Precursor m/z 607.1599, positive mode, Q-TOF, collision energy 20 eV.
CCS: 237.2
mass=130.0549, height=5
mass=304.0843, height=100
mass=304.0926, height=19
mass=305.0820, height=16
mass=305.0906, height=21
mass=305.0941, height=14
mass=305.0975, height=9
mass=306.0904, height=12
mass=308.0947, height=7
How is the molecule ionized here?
[2M+H]+
MolecularFormula:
C15H14ClN3O2
Identify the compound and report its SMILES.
NC(=O)Nc1cccc(C(=O)NCc2cccc(Cl)c2)c1
